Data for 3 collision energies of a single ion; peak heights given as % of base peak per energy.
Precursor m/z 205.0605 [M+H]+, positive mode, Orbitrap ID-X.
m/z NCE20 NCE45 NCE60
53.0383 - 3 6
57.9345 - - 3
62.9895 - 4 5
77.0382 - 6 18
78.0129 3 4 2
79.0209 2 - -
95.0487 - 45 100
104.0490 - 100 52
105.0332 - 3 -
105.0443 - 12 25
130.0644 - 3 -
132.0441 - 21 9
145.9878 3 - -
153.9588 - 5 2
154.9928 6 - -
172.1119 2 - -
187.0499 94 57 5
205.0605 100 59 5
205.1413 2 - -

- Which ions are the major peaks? 187.0499 C10H7N2O2+, 77.0382 C6H5+
- Which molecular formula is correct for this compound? C10H8N2O3
- Connectivity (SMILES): OC(=O)c1nn(-c2ccccc2)cc1O
